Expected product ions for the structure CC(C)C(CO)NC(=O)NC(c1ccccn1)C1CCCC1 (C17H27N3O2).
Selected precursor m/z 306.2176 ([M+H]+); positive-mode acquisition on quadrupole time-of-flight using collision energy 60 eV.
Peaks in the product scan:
93.058  1.00
160.113  0.48
94.066  0.43
106.066  0.40
117.058  0.24
132.082  0.23
118.065  0.22
92.050  0.14
130.066  0.11
67.054  0.11
145.089  0.09
131.073  0.08
Collision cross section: 175.1
